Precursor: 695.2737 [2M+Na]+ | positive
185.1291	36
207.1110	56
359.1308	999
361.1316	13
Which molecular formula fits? C13H19F3N4O3. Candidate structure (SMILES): c1(CN2CCCC(O)(CC(=O)NC)C2)nc(CC(F)(F)F)no1. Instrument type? Bruker timsTOF Pro 2. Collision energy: stepped 20/40/60 eV. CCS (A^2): 235.2.
